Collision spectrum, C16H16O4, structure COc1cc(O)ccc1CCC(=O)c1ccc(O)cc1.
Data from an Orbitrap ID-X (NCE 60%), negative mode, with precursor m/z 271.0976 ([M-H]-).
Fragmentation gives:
{"data": [[41.003, 28], [92.026, 8], [93.034, 73], [108.021, 5], [120.021, 3], [135.044, 100]]}
